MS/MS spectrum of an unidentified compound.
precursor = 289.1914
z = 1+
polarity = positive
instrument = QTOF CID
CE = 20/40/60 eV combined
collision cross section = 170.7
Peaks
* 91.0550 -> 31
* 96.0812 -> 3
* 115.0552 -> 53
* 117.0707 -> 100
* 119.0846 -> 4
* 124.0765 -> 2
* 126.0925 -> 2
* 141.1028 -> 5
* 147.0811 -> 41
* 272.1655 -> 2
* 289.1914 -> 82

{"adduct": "[M+H]+", "neutral_mass": "288.1838", "precursor_ion": "C17H25N2O2+", "fragments": "147.0811 C10H11O+; 141.1028 C7H13N2O+; 117.0707 C9H9+; 115.0552 C9H7+; 91.0550 C7H7+", "diagnostic_ions": "91.0550 = benzyl/tropylium", "formula": "C17H24N2O2", "rdbe": "7", "groups": "amide; tertiary amine; benzene ring; piperidine", "smiles": "NC(=O)CC1CCCN(Cc2cccc3c2CCOC3)C1", "name": "2-{1-[(3,4-dihydro-1H-2-benzopyran-5-yl)methyl]piperidin-3-yl}acetamide"}
